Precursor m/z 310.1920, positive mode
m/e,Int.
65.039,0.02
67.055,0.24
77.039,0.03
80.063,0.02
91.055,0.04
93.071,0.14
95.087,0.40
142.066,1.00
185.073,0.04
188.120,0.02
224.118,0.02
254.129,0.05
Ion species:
[M+H]+
Give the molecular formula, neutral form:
C19H23N3O
Hallmark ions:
91.055 = benzyl/tropylium; 77.039 = phenyl
In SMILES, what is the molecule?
CN(C(=O)NCc1cccc2cccnc12)C(C1CC1)C1CC1
Instrument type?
Bruker timsTOF Pro 2
Collision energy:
40 eV
CCS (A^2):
175.7
